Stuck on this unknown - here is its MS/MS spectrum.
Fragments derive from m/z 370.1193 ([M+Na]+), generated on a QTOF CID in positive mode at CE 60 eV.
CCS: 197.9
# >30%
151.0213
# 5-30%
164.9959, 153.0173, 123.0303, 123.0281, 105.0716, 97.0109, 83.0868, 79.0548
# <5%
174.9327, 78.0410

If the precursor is [M+Na]+, then M = 370.1193 - 22.9892 = 347.1301 Da.
Taking C17H21N3O3S from the 72 candidates at 10 ppm (-0.8 ppm error, RDBE 9).
Assigned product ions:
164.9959 C9H2NaO2+, loss of C8H19N3OS
151.0213 C8H7OS+, loss of C9H14N3NaO2
123.0303 C6H5NO2+, loss of C11H16N2NaOS
123.0281 C7H7S+, loss of C10H14N3NaO3
79.0548 C6H7+, loss of C11H14N3NaO3S
Compound: CSc1ccc(C(=O)N2CCOCC2c2noc(C(C)C)n2)cc1; Formula: C17H21N3O3S
